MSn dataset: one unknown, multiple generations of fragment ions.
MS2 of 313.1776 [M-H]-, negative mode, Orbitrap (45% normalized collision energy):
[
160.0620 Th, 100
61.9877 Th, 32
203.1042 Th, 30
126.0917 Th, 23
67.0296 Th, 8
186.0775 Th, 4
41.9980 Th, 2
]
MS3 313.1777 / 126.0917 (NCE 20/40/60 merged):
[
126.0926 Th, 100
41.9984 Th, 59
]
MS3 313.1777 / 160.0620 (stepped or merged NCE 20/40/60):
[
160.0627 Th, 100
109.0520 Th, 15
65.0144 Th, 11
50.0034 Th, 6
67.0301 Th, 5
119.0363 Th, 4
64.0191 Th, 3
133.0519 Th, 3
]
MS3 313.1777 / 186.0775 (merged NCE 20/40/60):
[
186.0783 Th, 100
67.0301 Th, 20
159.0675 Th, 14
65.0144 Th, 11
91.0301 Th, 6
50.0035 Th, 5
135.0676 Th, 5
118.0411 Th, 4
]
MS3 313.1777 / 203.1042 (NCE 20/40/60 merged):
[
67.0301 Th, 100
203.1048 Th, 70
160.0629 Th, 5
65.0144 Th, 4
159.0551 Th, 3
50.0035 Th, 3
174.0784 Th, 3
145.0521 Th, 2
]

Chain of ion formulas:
C16H21N6O-, minus C9H9N5 gives C7H12NO-
C16H21N6O-, minus C9H15NO gives C7H6N5-
C16H21N6O-, minus C7H13NO gives C9H8N5-
C16H21N6O-, minus C7H10O gives C9H11N6-
- Determine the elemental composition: C16H22N6O
- Tentative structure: O=C(NCCNc1ccc(-n2cccn2)nn1)C1CCCCC1
